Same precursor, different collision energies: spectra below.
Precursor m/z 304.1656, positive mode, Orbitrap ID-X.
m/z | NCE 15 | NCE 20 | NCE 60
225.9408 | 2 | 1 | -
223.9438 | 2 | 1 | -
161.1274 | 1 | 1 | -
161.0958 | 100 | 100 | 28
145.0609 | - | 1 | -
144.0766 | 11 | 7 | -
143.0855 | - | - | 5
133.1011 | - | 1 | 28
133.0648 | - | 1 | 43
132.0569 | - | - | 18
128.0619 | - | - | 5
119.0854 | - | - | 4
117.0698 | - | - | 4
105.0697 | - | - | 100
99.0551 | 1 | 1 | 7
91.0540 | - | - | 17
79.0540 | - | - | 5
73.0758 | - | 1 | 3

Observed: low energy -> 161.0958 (C11H13O+) base peak; high energy -> 105.0697 (C8H9+) base peak.
Identify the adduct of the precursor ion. [M+H]+. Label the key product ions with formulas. 161.0958 C11H13O+, 144.0766 C5H10N3O2+, 133.1011 C10H13+, 133.0648 C9H9O+, 132.0569 C9H8O+, 105.0697 C8H9+, 91.0540 C7H7+. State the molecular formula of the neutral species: C16H21N3O3. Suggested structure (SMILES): CCc1cccc2c1OCCC2NC(=O)N1CCNC(=O)C1.
